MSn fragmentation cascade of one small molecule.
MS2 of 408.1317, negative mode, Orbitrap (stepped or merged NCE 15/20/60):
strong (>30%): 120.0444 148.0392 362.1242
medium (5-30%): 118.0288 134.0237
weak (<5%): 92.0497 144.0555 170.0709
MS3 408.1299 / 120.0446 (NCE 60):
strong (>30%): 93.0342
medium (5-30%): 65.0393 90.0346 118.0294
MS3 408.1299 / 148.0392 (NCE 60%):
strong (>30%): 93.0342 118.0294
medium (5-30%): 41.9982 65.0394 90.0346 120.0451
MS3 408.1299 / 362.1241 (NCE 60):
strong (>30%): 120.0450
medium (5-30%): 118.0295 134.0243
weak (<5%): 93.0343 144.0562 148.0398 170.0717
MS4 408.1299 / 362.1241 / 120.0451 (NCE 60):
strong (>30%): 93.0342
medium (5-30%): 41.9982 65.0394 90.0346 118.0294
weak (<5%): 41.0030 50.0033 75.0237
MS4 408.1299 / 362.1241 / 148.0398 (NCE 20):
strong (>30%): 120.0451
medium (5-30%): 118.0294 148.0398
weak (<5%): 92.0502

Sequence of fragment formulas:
C20H18N5O5-, minus C13H12N4O4 gives C7H6NO-
C20H18N5O5-, minus CH2O2 gives C19H16N5O3-, minus C12H10N4O2 gives C7H6NO-
C20H18N5O5-, minus CH2O2 gives C19H16N5O3-, minus C11H10N4O gives C8H6NO2-
{"adduct": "[M+HCOO]-", "formula": "C19H17N5O3", "smiles": "Cn1nc(-c2cccnc2)cc1CNC(=O)Cn1c(=O)oc2ccccc21"}
